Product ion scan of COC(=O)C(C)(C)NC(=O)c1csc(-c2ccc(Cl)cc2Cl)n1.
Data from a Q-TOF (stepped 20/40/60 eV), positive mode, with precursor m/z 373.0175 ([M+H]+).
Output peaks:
strong [over 30%]: m/z 312.9968 [C13H11Cl2N2OS+], 255.9390 [C10H4Cl2NOS+]
medium [5 to 30%]: m/z 373.0179 [C15H15Cl2N2O3S+], 254.9545 [C10H5Cl2N2S+], 227.9441 [C9H4Cl2NS+], 192.9751 [C9H4ClNS+], 183.9722
weak [up to 5%]: m/z 340.9915 [C14H11Cl2N2O2S+], 273.9517, 195.9722, 84.9744
CCS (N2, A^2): 184.3
